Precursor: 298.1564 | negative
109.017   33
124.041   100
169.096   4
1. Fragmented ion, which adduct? [M-H]-
2. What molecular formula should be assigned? C17H21N3O2
3. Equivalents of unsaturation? 9
4. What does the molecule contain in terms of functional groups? amide; benzene ring; indole
5. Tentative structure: CN(C)C(=O)C1CC1C(=O)N(C)Cc1cccc2[nH]ccc12
6. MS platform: Bruker timsTOF Pro 2
7. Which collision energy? 40 eV
8. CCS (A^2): 170.4
